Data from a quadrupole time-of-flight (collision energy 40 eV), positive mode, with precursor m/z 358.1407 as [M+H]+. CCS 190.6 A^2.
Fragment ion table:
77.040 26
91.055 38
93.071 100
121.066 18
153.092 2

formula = C18H19N3O5
smiles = COC(=O)C1(C(=O)Nc2cccc(-c3noc(=O)[nH]3)c2)CC2(CCC2)C1
